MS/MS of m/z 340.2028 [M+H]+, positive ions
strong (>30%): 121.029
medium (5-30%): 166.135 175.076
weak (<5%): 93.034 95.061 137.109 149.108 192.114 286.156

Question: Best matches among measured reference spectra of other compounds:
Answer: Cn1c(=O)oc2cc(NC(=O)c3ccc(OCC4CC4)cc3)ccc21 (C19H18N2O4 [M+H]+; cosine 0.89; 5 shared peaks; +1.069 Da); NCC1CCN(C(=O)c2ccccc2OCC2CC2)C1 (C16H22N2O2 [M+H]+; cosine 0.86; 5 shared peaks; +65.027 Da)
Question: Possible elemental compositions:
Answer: C12H27ClFN7O (+1.6 ppm), C20H25N3O2 (+2.5 ppm), C15H23F2N7 (-8.2 ppm); 29 CHNOPSFCl formulas within 10 ppm
Question: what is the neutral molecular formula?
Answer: C20H25N3O2
Question: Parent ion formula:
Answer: C20H26N3O2+
Question: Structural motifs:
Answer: amide; benzene ring; pyrrolidine; pyrazole
Question: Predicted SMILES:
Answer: O(CC1CC1)c1ccc(C(=O)N2CCC(Cc3cnn(C)c3)C2)cc1
Question: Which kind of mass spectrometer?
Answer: Bruker timsTOF Pro 2
Question: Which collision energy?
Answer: 40 eV
Question: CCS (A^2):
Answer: 188.4
